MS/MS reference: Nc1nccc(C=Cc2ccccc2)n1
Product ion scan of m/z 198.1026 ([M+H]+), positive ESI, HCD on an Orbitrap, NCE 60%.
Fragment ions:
- 42.0338 : 0.13
- 43.0290 : 0.32
- 67.0289 : 0.21
- 69.0445 : 1.00
- 94.0399 : 0.30
- 106.0650 : 0.12
- 128.0621 : 0.64
- 129.0700 : 0.70
- 154.0654 : 0.95
- 155.0606 : 0.49
- 156.0813 : 0.23
- 164.0499 : 0.28
- 181.0766 : 0.18
- 183.0792 : 0.13
- 198.1035 : 0.22
